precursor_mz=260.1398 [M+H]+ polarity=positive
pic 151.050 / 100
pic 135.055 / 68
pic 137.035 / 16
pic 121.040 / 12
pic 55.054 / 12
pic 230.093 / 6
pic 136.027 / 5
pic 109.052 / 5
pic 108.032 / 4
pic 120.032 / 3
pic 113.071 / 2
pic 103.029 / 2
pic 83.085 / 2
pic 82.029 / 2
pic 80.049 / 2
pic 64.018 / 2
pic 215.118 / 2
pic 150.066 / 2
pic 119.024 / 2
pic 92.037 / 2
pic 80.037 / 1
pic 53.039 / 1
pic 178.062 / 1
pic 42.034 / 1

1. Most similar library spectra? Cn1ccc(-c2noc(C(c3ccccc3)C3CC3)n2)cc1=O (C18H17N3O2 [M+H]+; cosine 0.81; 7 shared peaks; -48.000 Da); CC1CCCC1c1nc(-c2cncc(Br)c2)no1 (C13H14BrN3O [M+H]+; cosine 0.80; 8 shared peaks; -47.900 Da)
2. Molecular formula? C14H17N3O2
3. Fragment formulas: 135.055 C7H7N2O+; 121.040 C6H5N2O+; 55.054 C4H7+
4. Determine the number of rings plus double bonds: 8
5. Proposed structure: COc1cc(-c2noc(C(C)(C)C3CC3)n2)ccn1
6. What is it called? 4-[5-(2-cyclopropylpropan-2-yl)-1,2,4-oxadiazol-3-yl]-2-methoxypyridine
7. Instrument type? Orbitrap ID-X
8. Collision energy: 60% (normalized)
